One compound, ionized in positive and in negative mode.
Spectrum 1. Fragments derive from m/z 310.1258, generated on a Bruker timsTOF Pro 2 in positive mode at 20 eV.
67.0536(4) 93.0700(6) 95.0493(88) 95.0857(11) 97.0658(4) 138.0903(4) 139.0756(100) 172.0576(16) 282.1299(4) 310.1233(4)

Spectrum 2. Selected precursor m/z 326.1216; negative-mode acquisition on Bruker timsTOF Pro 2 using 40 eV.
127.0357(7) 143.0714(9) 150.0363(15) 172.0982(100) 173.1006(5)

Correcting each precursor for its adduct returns 327.1291 from 310.1258 as [M+H-H2O]+, 327.1289 from 326.1216 as [M-H]-.
{"formula": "C16H19F2NO4", "fragments": "from the [M-H]- precursor, 172.0982 C8H14NO3-; 150.0363 C8H5FNO-; 143.0714 C7H11O3-; 127.0357 C7H5F2-", "smiles": "O=C(Cc1ccc(F)cc1F)NCC(C(=O)O)C1CCOCC1"}
